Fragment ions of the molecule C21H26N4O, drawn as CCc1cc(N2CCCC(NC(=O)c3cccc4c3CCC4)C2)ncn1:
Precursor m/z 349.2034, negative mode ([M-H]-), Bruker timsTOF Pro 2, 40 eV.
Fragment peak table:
Large: 122.0724 349.2029 160.0768
Medium: 188.1206 117.0704
Small: 231.1236 95.0604 214.1211
